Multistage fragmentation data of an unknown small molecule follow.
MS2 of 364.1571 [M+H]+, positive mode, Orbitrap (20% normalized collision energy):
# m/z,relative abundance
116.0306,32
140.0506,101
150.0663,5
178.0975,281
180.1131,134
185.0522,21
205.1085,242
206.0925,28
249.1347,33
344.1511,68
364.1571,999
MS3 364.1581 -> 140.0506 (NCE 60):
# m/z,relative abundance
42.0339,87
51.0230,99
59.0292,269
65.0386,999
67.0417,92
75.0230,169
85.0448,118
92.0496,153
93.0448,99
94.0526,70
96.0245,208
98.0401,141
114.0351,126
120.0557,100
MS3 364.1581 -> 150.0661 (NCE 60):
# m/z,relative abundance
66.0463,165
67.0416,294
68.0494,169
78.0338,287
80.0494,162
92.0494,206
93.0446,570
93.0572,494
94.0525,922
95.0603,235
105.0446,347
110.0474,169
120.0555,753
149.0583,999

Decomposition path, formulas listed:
C17H20F2N5O2+ -(C10H12F2N2O)-> C7H8N3O+
Q: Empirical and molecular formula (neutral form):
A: C17H19F2N5O2
Q: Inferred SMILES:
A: CCn1nc2c(cc1=O)CN(C(=O)NC(C)c1c(F)cncc1F)CC2
